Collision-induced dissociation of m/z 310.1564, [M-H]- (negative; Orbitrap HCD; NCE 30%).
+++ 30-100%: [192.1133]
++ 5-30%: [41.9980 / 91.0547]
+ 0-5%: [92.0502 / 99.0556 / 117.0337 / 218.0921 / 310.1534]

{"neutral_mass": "311.1634", "fragments": "91.0547 C7H7-, 41.9980 CNO-", "diagnostic_ions": "41.9980 = cyanate", "formula": "C18H21N3O2", "smiles": "Cc1ccc(C(=O)NCCCNC(=O)Cc2ccccc2)cn1"}
